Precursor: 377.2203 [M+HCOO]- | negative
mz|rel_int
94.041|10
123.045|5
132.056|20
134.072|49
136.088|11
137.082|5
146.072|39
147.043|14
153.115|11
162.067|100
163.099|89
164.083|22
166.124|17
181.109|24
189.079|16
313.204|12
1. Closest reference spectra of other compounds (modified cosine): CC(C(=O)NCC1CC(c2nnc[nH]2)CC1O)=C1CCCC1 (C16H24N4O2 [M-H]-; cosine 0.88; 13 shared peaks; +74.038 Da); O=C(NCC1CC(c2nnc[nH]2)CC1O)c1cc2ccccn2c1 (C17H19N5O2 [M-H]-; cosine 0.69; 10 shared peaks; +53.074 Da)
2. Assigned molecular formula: C18H28N4O2
3. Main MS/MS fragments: 181.109 C8H13N4O-; 166.124 C10H16NO-; 164.083 C8H10N3O-; 163.099 C8H11N4-; 162.067 C8H8N3O-; 146.072 C8H8N3-; 134.072 C7H8N3-; 132.056 C7H6N3-
4. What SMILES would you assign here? CC1(C)CCC(=CC(=O)NCC2CC(c3nnc[nH]3)CC2O)CC1
5. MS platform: Bruker timsTOF Pro 2
6. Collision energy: 60 eV
7. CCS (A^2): 192.4
